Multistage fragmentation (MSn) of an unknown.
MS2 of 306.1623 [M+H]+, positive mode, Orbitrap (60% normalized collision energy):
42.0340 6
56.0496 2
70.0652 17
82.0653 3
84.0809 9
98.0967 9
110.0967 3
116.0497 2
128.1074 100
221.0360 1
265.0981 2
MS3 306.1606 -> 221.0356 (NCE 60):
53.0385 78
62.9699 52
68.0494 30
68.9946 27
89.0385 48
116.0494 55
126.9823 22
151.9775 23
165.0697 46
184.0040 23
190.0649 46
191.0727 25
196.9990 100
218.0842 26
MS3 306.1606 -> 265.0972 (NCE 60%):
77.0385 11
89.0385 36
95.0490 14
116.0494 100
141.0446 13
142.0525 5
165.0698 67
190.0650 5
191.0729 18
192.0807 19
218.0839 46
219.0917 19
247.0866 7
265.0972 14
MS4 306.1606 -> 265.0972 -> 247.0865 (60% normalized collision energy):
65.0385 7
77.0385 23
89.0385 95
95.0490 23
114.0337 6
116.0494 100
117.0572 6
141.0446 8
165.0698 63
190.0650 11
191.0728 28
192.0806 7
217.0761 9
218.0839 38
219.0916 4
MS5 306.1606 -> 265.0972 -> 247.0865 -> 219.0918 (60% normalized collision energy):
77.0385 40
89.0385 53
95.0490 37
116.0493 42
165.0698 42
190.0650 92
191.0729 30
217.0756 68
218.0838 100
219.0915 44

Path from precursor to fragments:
C16H21FN3O2+ -(FH8N)-> C16H13N2O2+ -(H2O)-> C16H11N2O+ -(CO)-> C15H11N2+
1. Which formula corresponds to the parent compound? C16H20FN3O2
2. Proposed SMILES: Cc1cc(-c2noc(C(C)N3CCOC(C)C3)n2)ccc1F
